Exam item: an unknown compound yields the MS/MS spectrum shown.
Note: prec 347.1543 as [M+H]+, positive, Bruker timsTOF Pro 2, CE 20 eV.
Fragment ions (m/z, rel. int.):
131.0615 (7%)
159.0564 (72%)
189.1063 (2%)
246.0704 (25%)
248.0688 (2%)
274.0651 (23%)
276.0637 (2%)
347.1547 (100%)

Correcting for [M+H]+, the parent compound comes out at 347.1543 - 1.0073 = 346.1470 Da.
Of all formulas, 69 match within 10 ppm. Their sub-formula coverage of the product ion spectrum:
C10H22N10S2 0.0 ppm, 97%
C14H23FN4O3S -1.3 ppm, 97%
C17H22N4O2S +2.0 ppm, 97%
C12H23ClN8S +4.4 ppm, 97%
C14H20F2N4O4 +5.1 ppm, 97%
Equal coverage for C17H22N4O2S and C10H22N10S2 in the MS/MS; the formula we report is C17H22N4O2S (+2.0 ppm, RDBE 9).
Observed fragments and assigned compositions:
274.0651 C13H12N3O2S+, loss of C4H11N
246.0704 C12H12N3OS+, loss of C5H11NO
159.0564 C9H7N2O+, loss of C8H16N2OS
131.0615 C8H7N2+, loss of C9H16N2O2S
Proposed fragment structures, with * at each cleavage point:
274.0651 *C(=O)C1CSCN1C(=O)Cc1cn2ccccc2n1
246.0704 *C1CSCN1C(=O)Cc1cn2ccccc2n1
159.0564 *C(=O)Cc1cn2ccccc2n1
131.0615 *Cc1cn2ccccc2n1
Correct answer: C(C)(C)N(C)C(=O)C1CSCN1C(=O)Cc1cn2ccccc2n1 with formula C17H22N4O2S
